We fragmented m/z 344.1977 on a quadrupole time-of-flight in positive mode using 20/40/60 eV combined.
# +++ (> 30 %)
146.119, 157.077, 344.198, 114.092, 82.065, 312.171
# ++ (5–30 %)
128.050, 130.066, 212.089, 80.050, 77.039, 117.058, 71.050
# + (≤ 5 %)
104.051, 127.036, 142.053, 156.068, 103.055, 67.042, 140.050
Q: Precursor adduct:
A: [M+H]+
Q: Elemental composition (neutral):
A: C19H25N3O3
Q: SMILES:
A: COCC1CC(OC)CN1C(=O)CCc1cnn(-c2ccccc2)c1
